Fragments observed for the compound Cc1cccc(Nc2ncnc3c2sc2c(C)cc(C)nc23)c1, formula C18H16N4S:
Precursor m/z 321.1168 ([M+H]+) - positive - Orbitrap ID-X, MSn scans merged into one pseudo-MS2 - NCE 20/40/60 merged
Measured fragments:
Mass: 65.0385,91.0541,106.0650,107.0728,108.0806,116.0494,142.0525,159.0136,171.0011,185.0168,186.0246,187.0324,188.0403,189.0481,198.0120,212.0278,213.0355,214.0434,305.0855,321.1166
abundance: 18,36,25,18,6,7,7,6,13,15,6,7,19,42,42,23,100,84,9,69
